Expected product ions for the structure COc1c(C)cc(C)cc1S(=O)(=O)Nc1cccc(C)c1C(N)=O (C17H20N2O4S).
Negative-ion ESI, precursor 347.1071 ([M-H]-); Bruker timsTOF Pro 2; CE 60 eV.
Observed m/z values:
mass: 135.0454 119.0506 131.0616 91.0547 106.0656 107.0498 130.0538
Relative intensity: 100 49 19 18 10 3 2
assignment: - [C8H7O-] [C8H7N2-] [C7H7-] [C7H8N-] - [C8H6N2-]
CCS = 178.8
